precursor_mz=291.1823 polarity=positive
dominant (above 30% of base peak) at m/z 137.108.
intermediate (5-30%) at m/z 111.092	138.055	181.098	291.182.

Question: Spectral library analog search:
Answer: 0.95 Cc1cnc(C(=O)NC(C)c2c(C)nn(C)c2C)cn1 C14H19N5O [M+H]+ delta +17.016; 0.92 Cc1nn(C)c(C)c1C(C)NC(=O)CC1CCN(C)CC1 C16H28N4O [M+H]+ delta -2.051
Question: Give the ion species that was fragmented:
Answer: [M+H]+
Question: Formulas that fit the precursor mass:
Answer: C15H22N4O2 (+2.6 ppm), C14H27ClN2O2 (-3.7 ppm), C10H23ClN8 (+5.5 ppm), C10H22F4N4O (+7.1 ppm), C14H26O6 (+7.2 ppm); 12 CHNOPSFCl formulas within 10 ppm
Question: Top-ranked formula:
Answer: C15H22N4O2
Question: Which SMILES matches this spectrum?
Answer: Cc1nn(C)c(C)c1C(C)NC(=O)c1ncoc1C(C)C
Question: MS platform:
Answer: Bruker timsTOF Pro 2
Question: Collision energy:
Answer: 20 eV
Question: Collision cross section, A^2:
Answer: 174.3
